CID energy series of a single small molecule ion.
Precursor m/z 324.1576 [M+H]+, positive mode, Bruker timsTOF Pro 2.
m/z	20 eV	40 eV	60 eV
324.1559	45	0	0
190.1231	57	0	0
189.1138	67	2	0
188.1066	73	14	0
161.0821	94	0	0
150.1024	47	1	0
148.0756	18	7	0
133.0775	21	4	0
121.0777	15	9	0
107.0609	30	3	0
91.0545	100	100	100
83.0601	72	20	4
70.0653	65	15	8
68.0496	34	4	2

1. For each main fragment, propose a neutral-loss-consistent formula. 190.1231 C12H16NO+; 188.1066 C12H14NO+; 148.0756 C9H10NO+; 107.0609 C6H7N2+; 91.0545 C7H7+; 83.0601 C4H7N2+; 70.0653 C4H8N+; 68.0496 C4H6N+
2. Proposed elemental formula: C16H17N7O
3. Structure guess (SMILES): O=C(Cc1ccccc1)N1CCC(Nc2ccc3nnnn3n2)C1
4. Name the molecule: 2-phenyl-1-[3-({[1,2,3,4]tetrazolo[1,5-b]pyridazin-6-yl}amino)pyrrolidin-1-yl]ethan-1-one
